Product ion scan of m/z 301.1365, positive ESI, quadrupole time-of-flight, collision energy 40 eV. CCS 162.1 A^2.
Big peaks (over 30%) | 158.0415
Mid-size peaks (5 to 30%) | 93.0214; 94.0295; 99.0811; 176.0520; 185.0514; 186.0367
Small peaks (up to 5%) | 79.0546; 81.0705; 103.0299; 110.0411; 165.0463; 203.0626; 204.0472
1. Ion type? [M+H]+
2. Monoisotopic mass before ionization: 300.1285
3. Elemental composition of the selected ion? C14H19F2N2O3+
4. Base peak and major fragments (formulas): 186.0367 C8H6F2NO2+; 158.0415 C7H6F2NO+; 99.0811 C6H11O+
5. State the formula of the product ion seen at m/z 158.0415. C7H6F2NO+
6. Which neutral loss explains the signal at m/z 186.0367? C6H13NO
7. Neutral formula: C14H18F2N2O3
8. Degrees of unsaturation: 6
9. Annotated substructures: amide; pyridine
10. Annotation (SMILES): CC1(NC(=O)c2cccc(OCC(F)F)n2)CCCOC1
